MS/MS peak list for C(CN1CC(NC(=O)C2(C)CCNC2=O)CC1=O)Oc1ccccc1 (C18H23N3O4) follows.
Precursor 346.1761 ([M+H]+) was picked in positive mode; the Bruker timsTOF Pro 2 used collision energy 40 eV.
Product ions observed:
strong (>30%): 110.0608 [C6H8NO+]
medium (5-30%): 204.1022 [C12H14NO2+] 82.0653 [C5H8N+]
weak (<5%): 176.1078 [C11H14NO+] 121.0660 [C8H9O+]
